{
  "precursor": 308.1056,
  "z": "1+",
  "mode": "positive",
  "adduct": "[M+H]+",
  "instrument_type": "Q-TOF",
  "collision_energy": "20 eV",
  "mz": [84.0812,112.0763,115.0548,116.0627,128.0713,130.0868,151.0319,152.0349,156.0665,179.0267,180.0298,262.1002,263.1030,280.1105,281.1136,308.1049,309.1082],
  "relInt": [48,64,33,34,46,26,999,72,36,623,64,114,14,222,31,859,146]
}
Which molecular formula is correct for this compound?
C16H18ClNO3
Which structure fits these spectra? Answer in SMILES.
CC1(C(=O)O)CCN(C(=O)C2(c3cccc(Cl)c3)CC2)C1
